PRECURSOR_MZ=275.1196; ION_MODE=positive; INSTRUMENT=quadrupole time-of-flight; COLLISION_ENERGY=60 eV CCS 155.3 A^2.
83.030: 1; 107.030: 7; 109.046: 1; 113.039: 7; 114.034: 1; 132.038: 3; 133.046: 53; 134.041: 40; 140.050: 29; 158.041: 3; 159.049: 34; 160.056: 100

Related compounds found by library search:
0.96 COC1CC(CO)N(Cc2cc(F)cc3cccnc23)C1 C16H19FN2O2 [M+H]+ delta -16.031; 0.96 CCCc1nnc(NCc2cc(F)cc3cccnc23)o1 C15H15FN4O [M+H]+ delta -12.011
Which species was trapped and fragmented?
[M+H]+
Elemental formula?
C15H15FN2O2
Which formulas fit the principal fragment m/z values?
160.056 C10H7FN+, 159.049 C10H6FN+, 158.041 C10H5FN+
Output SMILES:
O=C(O)C1CCCN1Cc1ccc(F)c2cccnc12
